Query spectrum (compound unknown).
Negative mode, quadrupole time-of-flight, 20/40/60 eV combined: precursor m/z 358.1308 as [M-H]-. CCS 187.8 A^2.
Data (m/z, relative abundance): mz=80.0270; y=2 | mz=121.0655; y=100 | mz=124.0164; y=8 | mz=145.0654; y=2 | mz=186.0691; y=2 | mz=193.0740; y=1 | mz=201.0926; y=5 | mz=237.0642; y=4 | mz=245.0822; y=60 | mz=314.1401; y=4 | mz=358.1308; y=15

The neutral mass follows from [M-H]- as 358.1308 + 1.0073 = 359.1381 Da.
66 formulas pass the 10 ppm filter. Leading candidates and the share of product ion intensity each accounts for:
C11H19FN9O2P -0.7 ppm, 98%
C12H21N7O4S +1.4 ppm, 100%
C10H23FN5O6P +3.0 ppm, 99%
C19H21NO6 +3.3 ppm, 100%
C17H23F2NO3S +3.9 ppm, 100%
Fragment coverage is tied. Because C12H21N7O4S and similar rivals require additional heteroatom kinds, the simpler C19H21NO6 is chosen (+3.3 ppm; RDBE 10).
Taking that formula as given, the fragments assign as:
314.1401 C18H20NO4-, loss of carbon dioxide (CO2)
237.0642 C11H11NO5-, loss of C8H9O
201.0926 C13H13O2-, loss of C6H7NO4
124.0164 C6H4O3-, loss of C13H16NO3
121.0655 C8H9O-, loss of C11H11NO5
Pretty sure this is 4-{5-[(2,4-dimethylphenoxy)methyl]furan-2-carbonyl}morpholine-3-carboxylic acid, C19H21NO6, SMILES Cc1ccc(OCc2ccc(C(=O)N3CCOCC3C(=O)O)o2)c(C)c1.
